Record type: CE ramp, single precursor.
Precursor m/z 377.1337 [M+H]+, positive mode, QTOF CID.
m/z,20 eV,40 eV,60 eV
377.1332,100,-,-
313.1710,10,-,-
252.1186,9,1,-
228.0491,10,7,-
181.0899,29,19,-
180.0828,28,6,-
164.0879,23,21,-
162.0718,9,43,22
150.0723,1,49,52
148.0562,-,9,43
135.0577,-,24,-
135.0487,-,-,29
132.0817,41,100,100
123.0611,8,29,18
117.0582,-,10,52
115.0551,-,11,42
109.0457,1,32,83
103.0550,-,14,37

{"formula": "C19H21FN2O3S", "smiles": "O=S(=O)(N1CCc2ccccc2C1)N1CCOC(c2ccc(F)cc2)C1"}
